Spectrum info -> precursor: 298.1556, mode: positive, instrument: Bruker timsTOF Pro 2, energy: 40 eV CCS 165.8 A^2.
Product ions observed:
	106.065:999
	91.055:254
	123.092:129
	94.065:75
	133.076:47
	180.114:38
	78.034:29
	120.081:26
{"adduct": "[M+H]+", "candidate_formulas": "C11H25Cl2N5 (-1.3 ppm), C17H19N3O2 (+2.0 ppm), C10H24N3O5P (+10.0 ppm); 22 CHNOPSFCl formulas within 10 ppm", "formula": "C17H19N3O2", "precursor_ion": "C17H20N3O2+", "fragments": "133.076 C8H9N2+, 123.092 C7H11N2+, 106.065 C7H8N+, 94.065 C6H8N+, 91.055 C7H7+", "smiles": "O=C(CNC(=O)Cc1ccccc1)NCCc1ccccn1"}
